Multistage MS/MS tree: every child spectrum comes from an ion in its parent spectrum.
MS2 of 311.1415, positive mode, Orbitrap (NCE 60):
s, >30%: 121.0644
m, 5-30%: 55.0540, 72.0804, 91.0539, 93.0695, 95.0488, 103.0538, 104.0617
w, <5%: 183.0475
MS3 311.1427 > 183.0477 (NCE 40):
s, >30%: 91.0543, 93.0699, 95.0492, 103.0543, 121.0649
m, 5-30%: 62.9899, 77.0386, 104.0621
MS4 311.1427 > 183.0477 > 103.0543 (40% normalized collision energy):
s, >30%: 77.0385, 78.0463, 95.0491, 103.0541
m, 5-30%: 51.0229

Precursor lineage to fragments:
C15H23N2O3S+ -(C6H12N2O)-> C9H11O2S+ -(CH4O2S)-> C8H7+
Question: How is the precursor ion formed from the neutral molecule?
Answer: [M+H]+
Question: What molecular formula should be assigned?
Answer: C15H22N2O3S
Question: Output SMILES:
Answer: CC(c1ccc(S(C)(=O)=O)cc1)N(C)C(=O)NC1CCC1
